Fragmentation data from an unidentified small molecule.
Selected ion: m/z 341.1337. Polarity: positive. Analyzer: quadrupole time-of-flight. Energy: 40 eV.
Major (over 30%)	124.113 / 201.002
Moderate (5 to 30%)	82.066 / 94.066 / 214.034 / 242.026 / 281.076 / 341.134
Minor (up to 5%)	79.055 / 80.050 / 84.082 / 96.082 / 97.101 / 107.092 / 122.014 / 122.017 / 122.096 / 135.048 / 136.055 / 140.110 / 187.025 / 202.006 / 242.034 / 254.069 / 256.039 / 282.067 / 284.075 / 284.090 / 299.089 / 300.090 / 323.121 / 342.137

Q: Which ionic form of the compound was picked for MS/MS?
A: [M+H]+
Q: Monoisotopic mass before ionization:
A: 340.1257
Q: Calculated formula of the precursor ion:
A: C16H22FN2O3S+
Q: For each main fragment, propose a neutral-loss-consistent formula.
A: 201.002 C8H6FO3S+; 124.113 C8H14N+; 82.066 C5H8N+
Q: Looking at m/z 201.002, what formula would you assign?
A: C8H6FO3S+
Q: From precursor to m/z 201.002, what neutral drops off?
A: C8H16N2
Q: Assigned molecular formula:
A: C16H21FN2O3S
Q: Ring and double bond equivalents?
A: 7
Q: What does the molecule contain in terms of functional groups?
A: amide; tertiary amine; benzene ring; pyrrolidine; aryl fluoride
Q: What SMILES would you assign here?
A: C1(C)CC(NC(=O)c2cc(S(C)(=O)=O)ccc2F)CN1C1CC1
